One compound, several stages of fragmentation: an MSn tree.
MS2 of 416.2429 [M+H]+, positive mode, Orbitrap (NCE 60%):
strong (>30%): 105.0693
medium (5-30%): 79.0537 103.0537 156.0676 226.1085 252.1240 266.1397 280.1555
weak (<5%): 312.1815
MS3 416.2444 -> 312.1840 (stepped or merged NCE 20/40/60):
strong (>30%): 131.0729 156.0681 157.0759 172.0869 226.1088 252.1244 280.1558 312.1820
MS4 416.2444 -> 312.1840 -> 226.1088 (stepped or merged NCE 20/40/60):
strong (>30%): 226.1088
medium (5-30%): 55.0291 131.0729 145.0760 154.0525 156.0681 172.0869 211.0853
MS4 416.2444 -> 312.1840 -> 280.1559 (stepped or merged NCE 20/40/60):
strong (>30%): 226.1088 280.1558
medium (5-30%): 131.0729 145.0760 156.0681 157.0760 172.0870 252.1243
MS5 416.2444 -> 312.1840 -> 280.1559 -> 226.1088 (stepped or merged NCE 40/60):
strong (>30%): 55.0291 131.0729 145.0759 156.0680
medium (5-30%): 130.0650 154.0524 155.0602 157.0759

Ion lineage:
C25H30N5O+ -(C8H8)-> C17H22N5O+ -(C5H10O)-> C12H12N5+
C25H30N5O+ -(C8H8)-> C17H22N5O+ -(CH4O)-> C16H18N5+ -(C4H6)-> C12H12N5+
MolecularFormula: C25H29N5O
Top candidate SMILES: COCC1CCN(c2nnc(-c3cn(C)c4ccccc34)n2CCc2ccccc2)C1
